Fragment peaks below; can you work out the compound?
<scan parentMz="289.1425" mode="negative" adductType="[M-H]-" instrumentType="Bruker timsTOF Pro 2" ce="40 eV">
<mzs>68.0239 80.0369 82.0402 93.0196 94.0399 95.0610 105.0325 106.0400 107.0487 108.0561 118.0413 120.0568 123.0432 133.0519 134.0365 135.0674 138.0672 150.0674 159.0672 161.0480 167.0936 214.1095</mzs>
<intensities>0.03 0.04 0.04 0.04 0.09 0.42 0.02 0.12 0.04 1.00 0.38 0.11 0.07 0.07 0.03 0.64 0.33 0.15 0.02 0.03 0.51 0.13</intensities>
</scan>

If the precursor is [M-H]-, then M = 289.1425 + 1.0073 = 290.1498 Da.
With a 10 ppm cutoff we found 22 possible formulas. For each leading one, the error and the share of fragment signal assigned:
C10H19FN6O3 -1.7 ppm, 88%
C13H18N6O2 +2.2 ppm, 100%
C12H22N2O6 +6.9 ppm, 88%
With C13H18N6O2, the peak at m/z 82.0402 becomes C3H4N3-; with C12H22N2O6 it stays unassigned.
Top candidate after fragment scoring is C13H18N6O2 at +2.2 ppm with RDBE 8.
Working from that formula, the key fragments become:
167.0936 C7H11N4O-, loss of C6H6N2O
150.0674 C7H8N3O-, loss of C6H9N3O
138.0672 C6H8N3O-, loss of C7H9N3O
135.0674 C6H7N4-, loss of C7H10N2O2
118.0413 C6H4N3-, loss of C7H13N3O2
108.0561 C5H6N3-, loss of C8H11N3O2
95.0610 C5H7N2-, loss of C8H10N4O2
Best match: CCc1cc(C(=O)N2CC(OC)CC2c2ncn[nH]2)[nH]n1 [C13H18N6O2]
